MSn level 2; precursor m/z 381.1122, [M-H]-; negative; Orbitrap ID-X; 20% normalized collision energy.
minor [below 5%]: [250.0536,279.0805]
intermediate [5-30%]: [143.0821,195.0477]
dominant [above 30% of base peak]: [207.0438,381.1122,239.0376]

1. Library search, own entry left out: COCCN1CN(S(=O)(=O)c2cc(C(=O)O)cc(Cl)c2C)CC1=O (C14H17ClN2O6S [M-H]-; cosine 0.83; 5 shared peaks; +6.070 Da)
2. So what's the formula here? C17H22N2O6S
3. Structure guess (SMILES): COCCN1CN(S(=O)(=O)c2cc(C(=O)O)cc3c2CCCC3)CC1=O
